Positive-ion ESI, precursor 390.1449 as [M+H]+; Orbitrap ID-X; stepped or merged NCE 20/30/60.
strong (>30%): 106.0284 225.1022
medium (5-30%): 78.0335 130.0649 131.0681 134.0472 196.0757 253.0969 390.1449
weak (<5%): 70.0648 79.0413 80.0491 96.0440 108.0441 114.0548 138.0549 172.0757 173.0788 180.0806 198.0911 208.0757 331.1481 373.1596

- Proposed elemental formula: C22H19N3O4
- Translate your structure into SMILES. O=C(NC(Cc1ccccc1)C(=O)Nc1ccc2c(c1)OCO2)c1cccnc1
